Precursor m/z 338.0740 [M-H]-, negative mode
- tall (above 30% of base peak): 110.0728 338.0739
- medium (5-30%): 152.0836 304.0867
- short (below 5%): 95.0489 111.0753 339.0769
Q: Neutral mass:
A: 339.0808
Q: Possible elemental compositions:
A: C15H18ClN3O2S (+1.3 ppm), C10H21ClF3N3S2 (-1.4 ppm), C10H18N3O8P (-5.5 ppm), C8H18ClF3N5O2P (-7.7 ppm); 90 CHNOPSFCl formulas within 10 ppm
Q: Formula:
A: C15H18ClN3O2S
Q: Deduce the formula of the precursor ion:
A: C15H17ClN3O2S-
Q: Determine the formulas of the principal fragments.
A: 152.0836 C7H10N3O-; 110.0728 C5H8N3-
Q: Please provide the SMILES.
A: c1(CSCC(=O)Nc2cc(C)nn2C)cc(OC)ccc1Cl
Q: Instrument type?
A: Bruker timsTOF Pro 2
Q: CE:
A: 20 eV
Q: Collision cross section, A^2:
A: 175.4
